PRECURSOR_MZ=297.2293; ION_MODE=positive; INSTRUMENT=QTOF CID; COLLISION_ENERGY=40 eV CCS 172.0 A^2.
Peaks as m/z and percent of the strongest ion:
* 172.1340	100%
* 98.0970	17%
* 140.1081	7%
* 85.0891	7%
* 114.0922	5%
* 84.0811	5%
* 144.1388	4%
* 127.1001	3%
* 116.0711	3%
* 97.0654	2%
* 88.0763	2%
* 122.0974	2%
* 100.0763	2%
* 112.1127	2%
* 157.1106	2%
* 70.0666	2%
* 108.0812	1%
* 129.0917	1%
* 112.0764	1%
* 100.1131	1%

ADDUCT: [M+H]+
FORMULA: C15H28N4O2
SMILES: COCC1CN(Cc2ncnn2CC(C)C)CC(C)(C)O1
